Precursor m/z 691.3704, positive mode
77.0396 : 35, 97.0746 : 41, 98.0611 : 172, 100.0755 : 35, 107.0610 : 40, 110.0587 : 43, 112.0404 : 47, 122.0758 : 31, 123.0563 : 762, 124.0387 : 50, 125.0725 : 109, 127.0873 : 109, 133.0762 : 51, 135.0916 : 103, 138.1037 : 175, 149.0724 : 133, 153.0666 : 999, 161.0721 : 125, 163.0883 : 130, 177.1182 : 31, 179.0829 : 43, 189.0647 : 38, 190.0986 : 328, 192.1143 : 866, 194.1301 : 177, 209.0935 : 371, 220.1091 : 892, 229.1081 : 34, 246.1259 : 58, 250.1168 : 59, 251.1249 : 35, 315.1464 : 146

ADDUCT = [2M+H]+
NEUTRAL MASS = 345.1801
FORMULA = C17H23N5O3
PRECURSOR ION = C34H47N10O6+
FRAGMENTS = 220.1091 C11H14N3O2+, 209.0935 C10H13N2O3+, 194.1301 C10H16N3O+, 192.1143 C10H14N3O+, 190.0986 C10H12N3O+, 153.0666 C7H9N2O2+, 138.1037 C7H12N3+, 123.0563 C6H7N2O+
GROUPS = amide, lactam, pyrazole
SMILES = CCc1onc(C)c1NC(=O)C1CC(=O)N(C)C1c1cnn(C)c1C
INSTRUMENT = Bruker timsTOF Pro 2
COLLISION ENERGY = 60 eV
CCS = 249.0
